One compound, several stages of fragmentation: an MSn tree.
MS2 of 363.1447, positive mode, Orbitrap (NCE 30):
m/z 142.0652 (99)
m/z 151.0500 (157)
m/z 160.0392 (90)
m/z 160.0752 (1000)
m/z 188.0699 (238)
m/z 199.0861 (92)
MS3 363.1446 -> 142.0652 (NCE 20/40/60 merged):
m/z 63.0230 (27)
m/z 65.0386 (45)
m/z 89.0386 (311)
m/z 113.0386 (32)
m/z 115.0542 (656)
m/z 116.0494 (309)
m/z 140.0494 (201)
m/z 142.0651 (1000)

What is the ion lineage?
C20H19N4O3+ -(C10H11N3O3)-> C10H8N+
Q: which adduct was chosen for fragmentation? [M+H]+. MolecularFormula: C20H18N4O3. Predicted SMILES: Cc1cc2ccccc2nc1C(=O)N1CC2CC1C2c1ocnc1C(N)=O.
